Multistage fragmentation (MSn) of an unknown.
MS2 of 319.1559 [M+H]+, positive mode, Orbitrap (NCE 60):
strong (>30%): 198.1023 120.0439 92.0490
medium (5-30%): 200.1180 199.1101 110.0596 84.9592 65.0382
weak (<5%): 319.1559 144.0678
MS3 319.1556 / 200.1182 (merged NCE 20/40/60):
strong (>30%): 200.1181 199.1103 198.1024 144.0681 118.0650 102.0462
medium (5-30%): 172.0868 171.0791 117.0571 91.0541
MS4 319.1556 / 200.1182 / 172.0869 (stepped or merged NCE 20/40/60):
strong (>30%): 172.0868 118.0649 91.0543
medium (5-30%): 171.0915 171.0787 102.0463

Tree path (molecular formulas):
C19H19N4O+, minus C7H5NO gives C12H14N3+, minus C2H4 gives C10H10N3+
1. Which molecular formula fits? C19H18N4O
2. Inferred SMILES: Cc1ccc(C(=O)N2CCCn3cc(-c4ccccc4)nc32)cn1
3. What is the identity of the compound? 2-METHYL-5-{2-PHENYL-5H,6H,7H,8H-IMIDAZO[1,2-A]PYRIMIDINE-8-CARBONYL}PYRIDINE
